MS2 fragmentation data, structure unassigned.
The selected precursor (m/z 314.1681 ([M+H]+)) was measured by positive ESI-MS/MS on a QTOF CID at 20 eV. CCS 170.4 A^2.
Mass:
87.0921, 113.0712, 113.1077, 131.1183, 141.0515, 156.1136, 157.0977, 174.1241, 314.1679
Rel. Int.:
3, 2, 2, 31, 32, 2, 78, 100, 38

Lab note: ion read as [M+H]+, so M = 314.1681 - 1.0073 = 313.1608 Da.
Elemental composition C15H21F2N3O2 (+2.0 ppm, RDBE 6), picked from 26 formulas within 10 ppm.
Fragment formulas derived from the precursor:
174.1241 C7H16N3O2+, loss of C8H6F2
157.0977 C7H13N2O2+, loss of C8H9F2N
141.0515 C8H7F2+, loss of C7H15N3O2
131.1183 C6H15N2O+, loss of C9H7F2NO
Suggested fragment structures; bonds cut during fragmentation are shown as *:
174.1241 *NC(=O)N1CC(O)C(N(C)C)C1
157.0977 *C(=O)N1CC(O)C(N(C)C)C1
141.0515 *C(C)c1ccc(F)cc1F
131.1183 *N1CC(O)C(N(C)C)C1
What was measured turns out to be CC(NC(=O)N1CC(O)C(N(C)C)C1)c1ccc(F)cc1F, i.e. C15H21F2N3O2.
